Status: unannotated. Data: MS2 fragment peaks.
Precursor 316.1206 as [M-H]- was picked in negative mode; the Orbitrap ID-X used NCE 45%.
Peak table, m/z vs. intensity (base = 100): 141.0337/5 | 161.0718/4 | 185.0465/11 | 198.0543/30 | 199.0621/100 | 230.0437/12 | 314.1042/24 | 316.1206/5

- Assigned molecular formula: C18H15N5O
- SMILES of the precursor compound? O=C1NNc2nc(CN3Cc4ccccc4C3)nc3cccc1c23
